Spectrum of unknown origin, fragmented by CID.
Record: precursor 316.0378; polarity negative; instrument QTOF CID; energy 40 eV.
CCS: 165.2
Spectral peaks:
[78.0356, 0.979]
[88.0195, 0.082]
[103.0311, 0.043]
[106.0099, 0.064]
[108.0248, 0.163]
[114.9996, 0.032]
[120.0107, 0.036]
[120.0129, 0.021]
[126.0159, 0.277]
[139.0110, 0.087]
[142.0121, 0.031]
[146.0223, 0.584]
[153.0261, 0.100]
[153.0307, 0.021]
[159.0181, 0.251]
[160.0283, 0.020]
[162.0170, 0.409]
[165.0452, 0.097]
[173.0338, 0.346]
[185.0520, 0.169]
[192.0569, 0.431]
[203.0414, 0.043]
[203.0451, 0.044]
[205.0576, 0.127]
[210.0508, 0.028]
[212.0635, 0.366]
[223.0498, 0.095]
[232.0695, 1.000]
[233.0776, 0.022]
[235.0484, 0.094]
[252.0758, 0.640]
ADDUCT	[M-H]-
FORMULA	C12H10F3N3O2S
GROUPS	sulfonamide, pyridine, trifluoromethyl
SMILES	O=S(=O)(NCc1cccnc1)c1ccc(C(F)(F)F)cn1
